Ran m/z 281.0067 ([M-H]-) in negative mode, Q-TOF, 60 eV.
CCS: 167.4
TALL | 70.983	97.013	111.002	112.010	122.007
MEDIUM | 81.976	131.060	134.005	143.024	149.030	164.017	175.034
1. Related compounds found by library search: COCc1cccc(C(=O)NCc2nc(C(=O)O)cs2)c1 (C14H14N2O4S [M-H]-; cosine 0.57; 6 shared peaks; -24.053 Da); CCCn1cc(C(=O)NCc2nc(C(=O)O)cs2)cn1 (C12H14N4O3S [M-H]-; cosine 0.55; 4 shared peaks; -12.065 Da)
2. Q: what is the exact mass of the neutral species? 282.0133
3. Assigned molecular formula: C11H10N2O3S2
4. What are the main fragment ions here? 122.007 C6H4NS-; 112.010 C4H4N2S-; 111.002 C4H3N2S-; 97.013 C5H5S-; 81.976 C3NS-
5. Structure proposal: c1sc(CNC(=O)c2cscc2C)nc1C(=O)O
